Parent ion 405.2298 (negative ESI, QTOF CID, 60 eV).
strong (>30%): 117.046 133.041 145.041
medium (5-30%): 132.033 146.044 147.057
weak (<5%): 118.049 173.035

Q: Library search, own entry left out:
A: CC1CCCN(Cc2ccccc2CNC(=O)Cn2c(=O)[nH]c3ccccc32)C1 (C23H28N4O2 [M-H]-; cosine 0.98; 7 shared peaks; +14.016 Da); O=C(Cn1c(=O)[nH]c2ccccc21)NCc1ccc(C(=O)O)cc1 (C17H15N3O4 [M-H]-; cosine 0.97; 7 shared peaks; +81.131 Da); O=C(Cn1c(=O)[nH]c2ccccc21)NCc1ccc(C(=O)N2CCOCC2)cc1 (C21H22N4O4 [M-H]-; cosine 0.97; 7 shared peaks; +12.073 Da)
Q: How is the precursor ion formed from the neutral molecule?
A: [M-H]-
Q: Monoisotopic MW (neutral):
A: 406.2369
Q: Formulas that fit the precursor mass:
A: C24H30N4O2 (+0.5 ppm), C20H35FO7 (+1.0 ppm), C14H31FN10OS (-4.0 ppm), C21H36F2O3S (+4.3 ppm), C21H31F5N2 (-9.0 ppm); 58 CHNOPSFCl formulas within 10 ppm
Q: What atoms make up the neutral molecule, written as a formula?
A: C24H30N4O2
Q: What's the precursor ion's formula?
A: C24H29N4O2-
Q: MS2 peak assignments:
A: 147.057 C8H7N2O-, 145.041 C8H5N2O-, 133.041 C7H5N2O-, 132.033 C7H4N2O-, 117.046 C7H5N2-
Q: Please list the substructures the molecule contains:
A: amide, tertiary amine, benzene ring, imidazole
Q: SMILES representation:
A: CN(Cc1ccccc1CNC(=O)Cn1c(=O)[nH]c2ccccc21)C1CCCCC1
